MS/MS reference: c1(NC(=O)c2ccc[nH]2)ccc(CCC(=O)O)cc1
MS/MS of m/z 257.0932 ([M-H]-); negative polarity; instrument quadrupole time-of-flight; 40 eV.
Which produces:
120.080(100) "C8H10N-"
109.039(68) "C5H5N2O-"
185.071(45) "C11H9N2O-"
164.072(19) "C9H10NO2-"
118.065(9) "C8H8N-"
CCS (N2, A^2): 186.4
